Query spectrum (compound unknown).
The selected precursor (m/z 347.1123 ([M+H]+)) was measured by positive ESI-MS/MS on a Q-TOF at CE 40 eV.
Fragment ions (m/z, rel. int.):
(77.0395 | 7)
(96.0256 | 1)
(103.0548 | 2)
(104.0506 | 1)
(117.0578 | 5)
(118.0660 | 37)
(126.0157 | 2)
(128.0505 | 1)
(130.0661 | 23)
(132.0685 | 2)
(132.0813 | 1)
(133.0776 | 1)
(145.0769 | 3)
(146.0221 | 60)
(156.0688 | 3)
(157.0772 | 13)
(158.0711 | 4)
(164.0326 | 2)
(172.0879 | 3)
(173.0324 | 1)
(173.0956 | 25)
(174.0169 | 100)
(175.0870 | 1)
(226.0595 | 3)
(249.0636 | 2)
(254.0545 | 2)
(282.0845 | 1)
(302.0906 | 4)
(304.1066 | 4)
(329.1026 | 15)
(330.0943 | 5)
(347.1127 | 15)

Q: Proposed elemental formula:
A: C17H13F3N4O
Q: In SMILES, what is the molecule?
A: Cc1c(NC(=O)c2ccc(C(F)(F)F)nc2)cnn1-c1ccccc1
